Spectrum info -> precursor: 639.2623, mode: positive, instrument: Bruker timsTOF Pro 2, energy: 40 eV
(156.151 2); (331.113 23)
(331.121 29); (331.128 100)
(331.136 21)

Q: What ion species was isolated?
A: [2M+Na]+
Q: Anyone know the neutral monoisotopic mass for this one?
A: 308.1372
Q: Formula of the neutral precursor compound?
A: C15H20N2O5
